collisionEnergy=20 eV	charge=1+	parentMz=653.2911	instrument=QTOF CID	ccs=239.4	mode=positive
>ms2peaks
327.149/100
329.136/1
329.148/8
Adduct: [2M+H]+
Formula: C14H22N4O3S
Precursor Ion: C28H45N8O6S2+
